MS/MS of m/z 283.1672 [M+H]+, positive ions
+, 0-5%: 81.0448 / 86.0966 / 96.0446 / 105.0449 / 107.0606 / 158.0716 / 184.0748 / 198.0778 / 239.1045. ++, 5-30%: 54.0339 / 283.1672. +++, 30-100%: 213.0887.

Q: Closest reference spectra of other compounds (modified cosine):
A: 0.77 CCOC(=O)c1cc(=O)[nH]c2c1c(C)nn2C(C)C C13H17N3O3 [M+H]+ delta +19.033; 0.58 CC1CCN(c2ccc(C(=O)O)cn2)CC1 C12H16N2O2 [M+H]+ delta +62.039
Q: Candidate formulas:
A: C17H21F3 (+1.4 ppm), C15H18N6 (+2.2 ppm), C14H23ClN4 (-4.3 ppm), C11H26N2O4S (-5.0 ppm); 10 CHNOPSFCl formulas within 5 ppm
Q: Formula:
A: C15H18N6
Q: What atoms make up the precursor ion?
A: C15H19N6+
Q: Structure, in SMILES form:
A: CCC(CC)Nc1ccc2nnc(-c3ccccn3)n2n1
Q: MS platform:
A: Orbitrap ID-X
Q: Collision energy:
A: 45% (normalized)
